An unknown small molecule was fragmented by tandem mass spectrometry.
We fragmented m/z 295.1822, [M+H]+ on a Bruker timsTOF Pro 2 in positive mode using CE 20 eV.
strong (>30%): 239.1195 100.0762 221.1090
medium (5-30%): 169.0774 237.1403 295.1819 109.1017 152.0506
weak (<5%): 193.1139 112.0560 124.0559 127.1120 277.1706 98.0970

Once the [M+H]+ adduct is accounted for, M = 295.1822 - 1.0073 = 294.1749 Da.
Searched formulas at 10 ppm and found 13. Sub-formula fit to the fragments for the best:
C17H27O2P +0.2 ppm, 74%
C18H27ClO -0.4 ppm, 72%
C16H23FN2O2 +1.9 ppm, 100%
C11H24ClFN6 +4.8 ppm, 63%
C11H26N4O3S +8.0 ppm, 56%
C16H23FN2O2 accounts for m/z 100.0762 as C5H10NO+, something the runner-up C17H27O2P cannot do.
We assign C16H23FN2O2, which fits the MS/MS peaks best (+1.9 ppm; RDBE = 6).
Fragments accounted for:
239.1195 C12H16FN2O2+, loss of C4H8
237.1403 C13H18FN2O+, loss of C3H6O
221.1090 C12H14FN2O+, loss of C4H10O
169.0774 C8H10FN2O+, loss of C8H14O
100.0762 C5H10NO+, loss of C11H14FNO
Pieces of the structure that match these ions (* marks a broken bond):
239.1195 *OC(C)(C)C(*)NCC(=O)Nc1ccccc1F
221.1090 *C(NCC(=O)Nc1ccccc1F)C(*)(C)C
169.0774 *NCC(=O)Nc1ccccc1F
Our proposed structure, CC1(C)CC(NCC(=O)Nc2ccccc2F)C(C)(C)O1, matches the formula C16H23FN2O2.
